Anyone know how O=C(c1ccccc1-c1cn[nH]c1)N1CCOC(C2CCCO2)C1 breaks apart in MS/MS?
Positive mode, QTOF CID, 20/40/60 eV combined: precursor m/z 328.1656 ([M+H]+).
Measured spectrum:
89.039 (97, C7H5+), 115.054 (20), 116.050 (250, C8H6N+), 142.053 (23, C9H6N2+), 143.061 (74, C9H7N2+), 144.045 (25, C9H6NO+), 153.045 (333, C10H5N2+), 171.056 (999, C10H7N2O+), 328.166 (156, C18H22N3O3+)
Collision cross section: 170.8
